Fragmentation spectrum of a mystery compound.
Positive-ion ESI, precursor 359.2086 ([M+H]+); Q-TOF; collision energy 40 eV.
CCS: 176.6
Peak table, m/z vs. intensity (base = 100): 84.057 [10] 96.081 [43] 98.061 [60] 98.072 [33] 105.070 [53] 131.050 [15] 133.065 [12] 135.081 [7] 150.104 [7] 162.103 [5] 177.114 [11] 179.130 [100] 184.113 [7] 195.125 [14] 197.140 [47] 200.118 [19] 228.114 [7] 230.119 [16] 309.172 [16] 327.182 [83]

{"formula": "C19H26N4O3", "smiles": "COCc1cccc(CC(=O)N2CCCC(O)(Cc3nncn3C)C2)c1"}
